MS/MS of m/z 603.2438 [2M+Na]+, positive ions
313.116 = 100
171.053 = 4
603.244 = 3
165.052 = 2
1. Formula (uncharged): C15H18N2O4
2. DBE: 8
3. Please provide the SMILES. c1(C#N)ccc(OC)c(NC(=O)CC(C)(C)CC(=O)O)c1
4. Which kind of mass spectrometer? Bruker timsTOF Pro 2
5. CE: 20/40/60 eV combined
6. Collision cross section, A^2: 246.3
